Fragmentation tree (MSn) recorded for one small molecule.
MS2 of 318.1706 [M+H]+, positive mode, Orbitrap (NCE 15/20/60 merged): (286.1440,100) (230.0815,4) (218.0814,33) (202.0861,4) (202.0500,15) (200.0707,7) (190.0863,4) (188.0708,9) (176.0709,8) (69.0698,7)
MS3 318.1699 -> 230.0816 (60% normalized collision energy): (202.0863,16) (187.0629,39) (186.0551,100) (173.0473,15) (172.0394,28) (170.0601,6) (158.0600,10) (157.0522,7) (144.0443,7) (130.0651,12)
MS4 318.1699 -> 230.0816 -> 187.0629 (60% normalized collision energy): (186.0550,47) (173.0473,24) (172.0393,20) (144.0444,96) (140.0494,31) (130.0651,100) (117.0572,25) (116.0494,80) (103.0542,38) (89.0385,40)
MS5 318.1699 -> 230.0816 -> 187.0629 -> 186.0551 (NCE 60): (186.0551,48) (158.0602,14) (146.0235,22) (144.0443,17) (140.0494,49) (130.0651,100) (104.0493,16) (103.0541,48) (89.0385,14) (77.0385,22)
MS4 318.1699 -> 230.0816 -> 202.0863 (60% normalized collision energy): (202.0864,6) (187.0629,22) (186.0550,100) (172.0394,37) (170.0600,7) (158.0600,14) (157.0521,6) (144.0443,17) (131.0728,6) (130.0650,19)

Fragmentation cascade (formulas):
C18H24NO4+ -(C5H12O)-> C13H12NO3+ -(C2H3O)-> C11H9NO2+ -(H)-> C11H8NO2+
C18H24NO4+ -(C5H12O)-> C13H12NO3+ -(CO)-> C12H12NO2+
Formula	C18H23NO4
Class	Organoheterocyclic compounds / Furopyridines
Np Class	Alkaloids > Anthranilic acid alkaloids > Quinoline alkaloids
Smiles	COc1c2c(nc3occc13)C(CC=C(C)C)(OC)C(O)CC2
Name	Haplophyllidine
